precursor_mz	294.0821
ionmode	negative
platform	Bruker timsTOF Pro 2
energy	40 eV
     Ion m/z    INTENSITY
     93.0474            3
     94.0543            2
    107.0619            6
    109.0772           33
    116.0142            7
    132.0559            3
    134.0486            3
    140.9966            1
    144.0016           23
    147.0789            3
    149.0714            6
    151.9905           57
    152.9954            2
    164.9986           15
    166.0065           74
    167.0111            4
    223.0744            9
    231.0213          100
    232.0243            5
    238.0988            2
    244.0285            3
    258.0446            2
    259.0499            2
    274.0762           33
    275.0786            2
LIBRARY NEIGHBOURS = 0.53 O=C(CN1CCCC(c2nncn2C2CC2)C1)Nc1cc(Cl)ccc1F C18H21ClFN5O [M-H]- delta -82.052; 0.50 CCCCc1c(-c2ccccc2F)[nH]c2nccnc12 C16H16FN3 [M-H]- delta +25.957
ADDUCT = [M-H]-
CANDIDATE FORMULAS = C16H19Cl2N (-0.3 ppm), C9H12F3N5O3 (+0.5 ppm), C14H15ClFN3O (+2.1 ppm); 38 CHNOPSFCl formulas within 10 ppm
FORMULA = C14H15ClFN3O
PRECURSOR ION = C14H14ClFN3O-
FRAGMENTS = 274.0762 C14H13ClN3O-; 231.0213 C11H6ClN3O-; 223.0744 C13H9N3O-; 166.0065 C8H5ClNO-; 164.9986 C8H4ClNO-; 151.9905 C7H3ClNO-; 144.0016 C6H4ClFN-; 109.0772 C6H9N2-
RDBE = 8
SMILES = CC(C)c1nccn1CC(=O)Nc1cc(Cl)ccc1F
